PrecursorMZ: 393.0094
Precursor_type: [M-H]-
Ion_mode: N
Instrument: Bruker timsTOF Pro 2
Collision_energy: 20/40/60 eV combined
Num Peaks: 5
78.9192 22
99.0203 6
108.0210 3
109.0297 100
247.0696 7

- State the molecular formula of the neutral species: C16H15BrN2O5
- Diagnostic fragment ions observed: 78.9192 = bromide
- Inferred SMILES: O=C(CNC(=O)c1ccc(Br)o1)NCC1COc2ccccc2O1
